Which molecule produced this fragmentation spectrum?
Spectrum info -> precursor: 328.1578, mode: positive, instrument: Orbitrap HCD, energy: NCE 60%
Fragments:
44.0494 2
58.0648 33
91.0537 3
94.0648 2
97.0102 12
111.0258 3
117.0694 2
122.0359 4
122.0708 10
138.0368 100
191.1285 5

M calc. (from [M+H]+): 328.1578 - 1.0073 = 327.1505 Da
Candidates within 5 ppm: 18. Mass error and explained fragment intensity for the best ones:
C16H25NO4S +0.3 ppm, 91%
C14H19F2N5O2 -0.5 ppm, 35%
C17H18FN5O +3.0 ppm, 32%
C17H21N5S -3.8 ppm, 97%
C17H26FNS2 +4.4 ppm, 89%
No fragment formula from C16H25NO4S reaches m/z 122.0708, yet C17H21N5S explains it as C6H8N3+.
Going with C17H21N5S here - most fragments fit it, -3.8 ppm off, RDBE 10.
Assign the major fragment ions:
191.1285 C10H15N4+, loss of C7H7NS
138.0368 C7H8NS+, loss of C10H14N4
122.0708 C6H8N3+, loss of C11H14N2S
91.0537 C7H7+, loss of C10H15N5S
58.0648 C3H8N+, loss of C14H14N4S
For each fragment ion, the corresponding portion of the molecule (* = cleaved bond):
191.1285 *N1CC2CN(c3ncccn3)CC2C1
138.0368 *Cc1nc2c(s1)CCC2
122.0708 *CN(C*)c1ncccn1
The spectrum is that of 2-[5-({4H,5H,6H-cyclopenta[d][1,3]thiazol-2-yl}methyl)-octahydropyrrolo[3,4-c]pyrrol-2-yl]pyrimidine, C17H21N5S, SMILES c1cnc(N2CC3CN(Cc4nc5c(s4)CCC5)CC3C2)nc1.
